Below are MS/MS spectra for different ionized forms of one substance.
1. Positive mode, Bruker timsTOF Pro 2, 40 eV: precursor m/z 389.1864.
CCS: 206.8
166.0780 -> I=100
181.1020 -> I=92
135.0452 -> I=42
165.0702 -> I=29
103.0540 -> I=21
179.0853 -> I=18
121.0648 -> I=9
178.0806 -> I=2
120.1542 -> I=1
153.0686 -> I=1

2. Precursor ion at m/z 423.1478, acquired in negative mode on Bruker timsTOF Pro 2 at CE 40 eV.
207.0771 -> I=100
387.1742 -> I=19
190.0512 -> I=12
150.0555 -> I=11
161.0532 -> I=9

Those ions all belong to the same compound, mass 388.1791 from 389.1864 as [M+H]+, 388.1784 from 423.1478 as [M+Cl]-.
Question: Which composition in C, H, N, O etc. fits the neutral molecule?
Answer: C24H24N2O3
Question: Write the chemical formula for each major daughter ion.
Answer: from the [M+Cl]- precursor, 387.1742 C24H23N2O3-, 207.0771 C10H11N2O3-, 190.0512 C10H8NO3-, 150.0555 C8H8NO2-
Question: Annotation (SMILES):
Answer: COc1cccc(C(=O)NCC(=O)NC(Cc2ccccc2)c2ccccc2)c1
